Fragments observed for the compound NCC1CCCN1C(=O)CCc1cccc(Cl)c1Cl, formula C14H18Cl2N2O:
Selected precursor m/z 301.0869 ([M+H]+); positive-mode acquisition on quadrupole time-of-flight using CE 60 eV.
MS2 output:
172.993 402 C8H7Cl2+
158.977 688 C7H5Cl2+
138.023 307 C8H7Cl+
137.016 770 C8H6Cl+
129.046 35
123.000 97 C7H4Cl+
103.055 74 C8H7+
102.047 999 C8H6+
101.039 582 C8H5+
89.039 35 C7H5+
84.081 663 C5H10N+
75.023 124 C6H3+
Ion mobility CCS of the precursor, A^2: 159.7
